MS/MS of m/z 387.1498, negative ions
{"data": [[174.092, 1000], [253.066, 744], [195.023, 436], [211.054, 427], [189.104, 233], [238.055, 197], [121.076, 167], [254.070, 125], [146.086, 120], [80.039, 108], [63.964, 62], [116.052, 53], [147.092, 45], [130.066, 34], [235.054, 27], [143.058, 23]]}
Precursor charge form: [M-H]-
So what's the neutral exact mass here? 388.1569
Identify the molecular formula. C19H24N4O3S
Assigned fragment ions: 238.055 C11H12NO3S-, 211.054 C9H11N2O2S-, 195.023 C8H7N2O2S-, 174.092 C11H12NO-, 121.076 C7H9N2-
To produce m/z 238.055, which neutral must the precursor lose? C8H11N3
Propose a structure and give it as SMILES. n12ccnc1CC(CNS(=O)(=O)c1ccc3c(c1)CC(C)N3C(C)=O)CC2
Which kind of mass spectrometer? Bruker timsTOF Pro 2
CE: 60 eV
CCS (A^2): 200.3
